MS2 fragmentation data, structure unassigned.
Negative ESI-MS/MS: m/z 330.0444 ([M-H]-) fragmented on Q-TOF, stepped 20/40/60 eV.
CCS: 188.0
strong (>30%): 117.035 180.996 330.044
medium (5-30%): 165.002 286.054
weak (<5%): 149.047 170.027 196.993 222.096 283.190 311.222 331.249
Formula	C16H13NO5S
Groups	carboxylic acid, aniline nitrogen, sulfonamide, benzene ring, furan
Smiles	CN(c1ccc(C(=O)O)cc1)S(=O)(=O)c1cc2ccccc2o1
